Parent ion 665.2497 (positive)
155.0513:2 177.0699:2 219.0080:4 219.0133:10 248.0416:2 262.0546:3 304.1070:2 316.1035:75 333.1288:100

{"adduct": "[2M+H]+", "formula": "C14H21FN2O4S", "fragments": "262.0546 C10H13FNO4S+", "rdbe": "5", "name": "1-[1-(2-fluoro-4,5-dimethoxybenzenesulfonyl)piperidin-2-yl]methanamine", "smiles": "COc1cc(F)c(S(=O)(=O)N2CCCCC2CN)cc1OC", "instrument": "Bruker timsTOF Pro 2", "collision_energy": "40 eV", "ccs": "259.0"}
